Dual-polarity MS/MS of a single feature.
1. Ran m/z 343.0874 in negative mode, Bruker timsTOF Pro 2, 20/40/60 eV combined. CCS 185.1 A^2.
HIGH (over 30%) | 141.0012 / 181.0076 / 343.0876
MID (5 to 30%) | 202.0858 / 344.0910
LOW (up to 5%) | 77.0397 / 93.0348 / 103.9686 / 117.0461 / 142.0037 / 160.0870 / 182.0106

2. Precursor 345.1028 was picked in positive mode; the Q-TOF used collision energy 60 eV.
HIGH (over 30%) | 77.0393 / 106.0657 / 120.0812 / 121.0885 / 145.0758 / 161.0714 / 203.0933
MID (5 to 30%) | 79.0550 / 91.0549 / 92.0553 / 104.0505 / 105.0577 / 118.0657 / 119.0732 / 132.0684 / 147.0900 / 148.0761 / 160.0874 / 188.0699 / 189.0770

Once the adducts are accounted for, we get 344.0947 from 343.0874 as [M-H]-, 344.0955 from 345.1028 as [M+H]+.
1. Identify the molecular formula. C16H16N4O3S
2. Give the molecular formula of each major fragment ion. from the [M+H]+ precursor, 203.0933 C10H11N4O+; 121.0885 C8H11N+; 120.0812 C8H10N+; 106.0657 C7H8N+; 77.0393 C6H5+
3. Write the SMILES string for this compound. CN(C)c1cccc(-c2nnc(NS(=O)(=O)c3ccccc3)o2)c1
4. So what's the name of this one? N-{5-[3-(dimethylamino)phenyl]-1,3,4-oxadiazol-2-yl}benzenesulfonamide
